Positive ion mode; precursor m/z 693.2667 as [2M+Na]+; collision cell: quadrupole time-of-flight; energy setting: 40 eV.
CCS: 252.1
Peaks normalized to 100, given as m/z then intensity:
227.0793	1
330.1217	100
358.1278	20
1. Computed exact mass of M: 335.1382
2. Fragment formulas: 358.1278 C18H17N5NaO2+
3. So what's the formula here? C18H17N5O2
4. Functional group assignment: amide, benzene ring
5. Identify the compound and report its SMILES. CC(C(=O)N1CCOc2ccccc21)n1nnc(-c2ccccc2)n1
